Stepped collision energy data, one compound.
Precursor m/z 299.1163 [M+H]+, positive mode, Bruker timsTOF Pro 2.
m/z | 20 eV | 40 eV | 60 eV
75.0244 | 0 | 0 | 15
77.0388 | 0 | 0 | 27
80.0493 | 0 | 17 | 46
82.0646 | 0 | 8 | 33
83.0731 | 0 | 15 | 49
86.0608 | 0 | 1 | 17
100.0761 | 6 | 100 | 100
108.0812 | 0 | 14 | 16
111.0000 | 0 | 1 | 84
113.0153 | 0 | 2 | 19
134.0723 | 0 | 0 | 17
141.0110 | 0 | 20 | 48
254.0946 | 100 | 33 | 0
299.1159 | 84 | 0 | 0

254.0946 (C13H17ClNO2+) is most intense at low collision energy but is overtaken by 100.0761 (C5H10NO+) at high collision energy.
FORMULA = C14H19ClN2O3
SMILES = NC(=O)C1CC(O)CN1CCCOc1ccc(Cl)cc1
